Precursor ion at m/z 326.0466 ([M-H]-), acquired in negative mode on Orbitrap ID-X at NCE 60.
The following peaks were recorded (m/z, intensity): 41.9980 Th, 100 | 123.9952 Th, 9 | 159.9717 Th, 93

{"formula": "C14H15Cl2N3O2", "smiles": "Cn1cccc1C(O)CNC(=O)Nc1ccc(Cl)c(Cl)c1"}
